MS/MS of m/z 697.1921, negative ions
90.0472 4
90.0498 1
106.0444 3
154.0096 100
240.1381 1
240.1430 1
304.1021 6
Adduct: [2M-H]-
Formula: C17H19NO5S
Smiles: O=S(=O)(c1ccc(CC(=O)O)cc1)N(CC)c1cccc(OC)c1
Instrument: Bruker timsTOF Pro 2
Collision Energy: 60 eV
Ccs: 246.9
